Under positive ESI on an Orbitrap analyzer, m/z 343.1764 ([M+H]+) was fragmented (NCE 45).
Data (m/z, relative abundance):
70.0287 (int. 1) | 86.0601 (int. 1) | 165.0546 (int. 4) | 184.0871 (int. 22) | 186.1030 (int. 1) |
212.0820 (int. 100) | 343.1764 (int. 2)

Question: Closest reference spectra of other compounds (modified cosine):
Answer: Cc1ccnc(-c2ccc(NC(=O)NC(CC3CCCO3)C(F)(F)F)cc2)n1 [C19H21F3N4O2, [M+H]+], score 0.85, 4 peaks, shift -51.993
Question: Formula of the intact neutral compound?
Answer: C18H22N4O3
Question: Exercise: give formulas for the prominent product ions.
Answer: 212.0820 C12H10N3O+; 184.0871 C11H10N3+
Question: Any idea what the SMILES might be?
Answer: O=C(c1ccc(-c2n[nH]c(C3CC3)n2)cc1)N1CCOCC1CCO
